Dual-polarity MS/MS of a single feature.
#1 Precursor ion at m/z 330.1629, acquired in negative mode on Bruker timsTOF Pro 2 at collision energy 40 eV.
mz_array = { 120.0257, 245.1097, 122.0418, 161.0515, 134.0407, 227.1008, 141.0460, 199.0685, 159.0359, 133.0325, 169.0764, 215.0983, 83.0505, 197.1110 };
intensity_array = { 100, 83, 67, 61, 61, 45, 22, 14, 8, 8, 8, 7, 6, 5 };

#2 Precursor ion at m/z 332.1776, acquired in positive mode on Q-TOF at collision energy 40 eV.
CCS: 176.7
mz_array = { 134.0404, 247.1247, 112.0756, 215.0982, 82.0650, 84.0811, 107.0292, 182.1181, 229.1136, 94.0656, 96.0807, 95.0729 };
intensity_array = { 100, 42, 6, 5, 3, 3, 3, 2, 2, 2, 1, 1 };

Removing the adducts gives 331.1702 from 330.1629 as [M-H]-, 331.1703 from 332.1776 as [M+H]+.
FORMULA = C18H22FN3O2
FRAGMENTS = from the [M-H]- precursor, 245.1097 C14H14FN2O-; 161.0515 C9H6FN2-; 134.0407 C8H5FN-; 122.0418 C7H5FN-; 120.0257 C7H3FN-
SMILES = Fc1ccc(CN2CCC(C(O)C(=O)NC3CC3)CC2)cc1C#N
